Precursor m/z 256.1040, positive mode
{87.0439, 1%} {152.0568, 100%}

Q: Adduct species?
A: [M+H]+
Q: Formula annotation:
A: C9H13N5O4
Q: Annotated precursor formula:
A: C9H14N5O4+
Q: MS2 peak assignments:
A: 152.0568 C5H6N5O+
Q: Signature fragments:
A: 152.0568 = protonated guanine
Q: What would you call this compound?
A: Ganciclovir
Q: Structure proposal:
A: c1nc2c(=O)nc(N)[nH]c2n1COC(CO)CO
Q: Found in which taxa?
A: Homo sapiens, Acremonium persicinum
Q: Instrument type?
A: Orbitrap ID-X
Q: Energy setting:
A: NCE 20
